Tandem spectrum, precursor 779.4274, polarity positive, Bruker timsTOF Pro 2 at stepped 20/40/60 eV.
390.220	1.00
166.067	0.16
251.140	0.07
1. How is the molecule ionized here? [2M+H]+
2. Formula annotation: C21H28FN3O3
3. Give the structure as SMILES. CC(=O)N1CC2(CCN(C(=O)c3ccc(N(C)C)c(F)c3)CC2)C2COCC21
